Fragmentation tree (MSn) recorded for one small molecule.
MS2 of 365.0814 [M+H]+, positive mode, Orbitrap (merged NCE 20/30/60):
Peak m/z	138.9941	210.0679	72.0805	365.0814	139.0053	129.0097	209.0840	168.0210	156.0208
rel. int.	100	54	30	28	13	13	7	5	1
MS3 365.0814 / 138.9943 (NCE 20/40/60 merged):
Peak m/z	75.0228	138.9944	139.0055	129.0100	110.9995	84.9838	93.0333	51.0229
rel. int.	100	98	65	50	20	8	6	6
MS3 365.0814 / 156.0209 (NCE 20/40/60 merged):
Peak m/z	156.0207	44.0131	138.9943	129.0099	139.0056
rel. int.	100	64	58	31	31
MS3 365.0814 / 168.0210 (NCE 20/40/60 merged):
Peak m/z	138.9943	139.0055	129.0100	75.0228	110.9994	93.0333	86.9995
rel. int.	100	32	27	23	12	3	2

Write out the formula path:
C18H19Cl2N2O2+, minus C11H15ClN2O gives C7H4ClO+
C18H19Cl2N2O2+, minus C11H12ClNO gives C7H7ClNO+
C18H19Cl2N2O2+, minus C10H12ClNO gives C8H7ClNO+
FORMULA: C18H18Cl2N2O2
SMILES: c1ccc(Cl)cc1C(=O)NCCCCNC(=O)c1cccc(Cl)c1
